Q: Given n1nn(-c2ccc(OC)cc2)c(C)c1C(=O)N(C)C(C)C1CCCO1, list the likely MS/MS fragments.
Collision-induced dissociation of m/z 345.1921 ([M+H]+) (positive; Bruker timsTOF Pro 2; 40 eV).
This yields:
{"Mz": [99.081, 145.053, 147.068, 148.076, 160.076, 161.082, 162.091, 173.048, 175.063, 176.104, 188.071, 190.087], "ab": [18, 23, 39, 37, 33, 18, 17, 53, 17, 24, 100, 30], "label": ["C6H11O+", "C7H5N4+", "C7H7N4+", "", "", "C8H9N4+", "", "", "C8H7N4O+", "", "", ""]}
